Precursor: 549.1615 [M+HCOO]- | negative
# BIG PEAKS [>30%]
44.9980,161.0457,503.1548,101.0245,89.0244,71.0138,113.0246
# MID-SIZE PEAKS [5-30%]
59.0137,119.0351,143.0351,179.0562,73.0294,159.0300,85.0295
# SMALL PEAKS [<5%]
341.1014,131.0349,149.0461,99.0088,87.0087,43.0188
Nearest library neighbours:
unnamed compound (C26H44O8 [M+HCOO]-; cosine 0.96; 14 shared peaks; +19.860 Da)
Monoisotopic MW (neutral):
504.1632
Formula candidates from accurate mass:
C25H28O11 (+0.3 ppm), C19H33Cl2F2N4O3P (-0.5 ppm), C21H30ClF5N2O2S (-0.7 ppm), C32H22F2N2O2 (-3.2 ppm), C26H30ClFN2O3S (-3.3 ppm); 218 CHNOPSFCl formulas within 5 ppm
Write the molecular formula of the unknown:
C25H28O11
Fragment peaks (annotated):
503.1548 C25H27O11-, 161.0457 C6H9O5-, 101.0245 C4H5O3-, 89.0244 C3H5O3-, 44.9980 CHO2-
Which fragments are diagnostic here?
113.0246 = hexuronic-acid or hexose ring fragment; 59.0137 = acetate or sugar cross-ring ion
Any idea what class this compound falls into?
2-arylbenzofuran flavonoids
Biosynthetic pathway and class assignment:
Shikimates and Phenylpropanoids / Lignans
What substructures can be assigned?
alcohol, methoxy, glycoside, benzene ring, furan
What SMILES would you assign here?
COc1cc(C(O)CCOC2OC(CO)C(O)C(O)C2O)cc2cc(-c3ccc4c(c3)OCO4)oc12
Biological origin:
Styrax obassis
Instrument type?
Orbitrap ID-X
Collision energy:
NCE 20%
